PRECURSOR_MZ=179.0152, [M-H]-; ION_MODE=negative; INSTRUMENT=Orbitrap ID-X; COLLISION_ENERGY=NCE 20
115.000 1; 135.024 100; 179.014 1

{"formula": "C9H5FO3", "rdbe": "7", "smiles": "c12ccc(F)cc1occ2C(=O)O"}
